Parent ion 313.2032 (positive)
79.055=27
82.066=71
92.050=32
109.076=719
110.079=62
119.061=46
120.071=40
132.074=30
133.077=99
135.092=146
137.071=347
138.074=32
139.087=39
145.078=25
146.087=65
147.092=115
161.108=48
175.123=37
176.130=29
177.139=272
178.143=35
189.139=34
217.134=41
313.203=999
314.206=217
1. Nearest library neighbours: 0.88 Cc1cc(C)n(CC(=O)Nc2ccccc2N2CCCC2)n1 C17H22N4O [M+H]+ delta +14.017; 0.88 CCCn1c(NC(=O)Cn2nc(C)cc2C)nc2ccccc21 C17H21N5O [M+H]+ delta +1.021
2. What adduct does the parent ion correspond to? [M+H]+
3. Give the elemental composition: C18H24N4O
4. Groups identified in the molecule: amide, aniline nitrogen, benzene ring, pyrazole
5. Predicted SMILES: Cc1cc(C)n(CC(=O)N2c3ccccc3N(C)CCC2C)n1
6. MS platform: Bruker timsTOF Pro 2
7. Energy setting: stepped 20/40/60 eV
8. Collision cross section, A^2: 172.9
